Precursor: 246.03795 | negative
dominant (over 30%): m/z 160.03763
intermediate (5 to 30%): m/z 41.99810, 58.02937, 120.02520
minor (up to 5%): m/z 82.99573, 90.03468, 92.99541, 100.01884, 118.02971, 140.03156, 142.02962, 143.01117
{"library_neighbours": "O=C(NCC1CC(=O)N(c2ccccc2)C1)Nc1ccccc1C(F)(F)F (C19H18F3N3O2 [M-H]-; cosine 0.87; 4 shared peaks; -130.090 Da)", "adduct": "[M-H]-", "formula": "C10H8F3NO3", "groups": "carboxylic acid, amide, benzene ring, trifluoromethyl", "name": "3-acetamido-5-(trifluoromethyl)benzoic acid", "smiles": "CC(=O)Nc1cc(C(=O)O)cc(C(F)(F)F)c1", "instrument": "Orbitrap ID-X", "collision_energy": "NCE 60%"}
